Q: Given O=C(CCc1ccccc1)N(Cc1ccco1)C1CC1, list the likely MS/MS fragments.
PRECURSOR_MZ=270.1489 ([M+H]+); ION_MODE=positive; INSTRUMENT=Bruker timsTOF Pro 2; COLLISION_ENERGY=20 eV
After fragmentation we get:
strong (>30%): 70.065 81.034
medium (5-30%): 105.070 138.091
weak (<5%): 133.065
CCS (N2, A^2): 159.3
